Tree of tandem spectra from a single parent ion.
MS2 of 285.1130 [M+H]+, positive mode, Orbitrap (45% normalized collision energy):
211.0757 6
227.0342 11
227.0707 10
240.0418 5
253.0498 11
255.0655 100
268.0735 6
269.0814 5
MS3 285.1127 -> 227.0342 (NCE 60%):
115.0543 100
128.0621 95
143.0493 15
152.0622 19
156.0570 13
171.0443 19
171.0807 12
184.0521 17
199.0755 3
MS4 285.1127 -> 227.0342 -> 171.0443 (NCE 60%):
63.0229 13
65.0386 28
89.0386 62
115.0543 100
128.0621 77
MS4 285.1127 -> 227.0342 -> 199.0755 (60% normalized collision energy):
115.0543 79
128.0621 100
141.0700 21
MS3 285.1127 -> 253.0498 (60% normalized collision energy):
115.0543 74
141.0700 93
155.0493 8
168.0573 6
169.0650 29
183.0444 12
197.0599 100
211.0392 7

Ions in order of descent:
C17H17O4+ -(C4H10)-> C13H7O4+ -(C2O2)-> C11H7O2+
C17H17O4+ -(C2H8)-> C15H9O4+
formula: C17H16O4
smiles: C=CC(C)(C)c1c2ccoc2c(OC)c2oc(=O)ccc12
name: Benahorin
